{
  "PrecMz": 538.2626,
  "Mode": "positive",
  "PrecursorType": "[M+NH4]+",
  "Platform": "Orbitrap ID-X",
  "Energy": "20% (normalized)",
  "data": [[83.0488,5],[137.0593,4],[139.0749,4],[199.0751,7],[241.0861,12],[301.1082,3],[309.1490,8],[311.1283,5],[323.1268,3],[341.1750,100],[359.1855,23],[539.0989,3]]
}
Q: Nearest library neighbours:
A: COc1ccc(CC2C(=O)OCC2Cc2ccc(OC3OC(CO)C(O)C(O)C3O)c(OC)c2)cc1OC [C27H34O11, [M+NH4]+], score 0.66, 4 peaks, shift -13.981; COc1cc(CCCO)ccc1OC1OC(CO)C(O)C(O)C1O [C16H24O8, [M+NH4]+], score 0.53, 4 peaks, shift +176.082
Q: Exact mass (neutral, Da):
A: 520.2308
Q: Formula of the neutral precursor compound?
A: C27H36O10
Q: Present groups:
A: phenol, alcohol, methoxy, glycoside, benzene ring
Q: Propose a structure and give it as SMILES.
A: COc1c2cc(c(OC3OC(CO)C(O)C(O)C3O)c1OC)CCCCC(O)CCc1ccc(O)c-2c1
Q: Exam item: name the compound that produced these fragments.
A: Myricanol-15-glucoside
Q: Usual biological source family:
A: Myricaceae
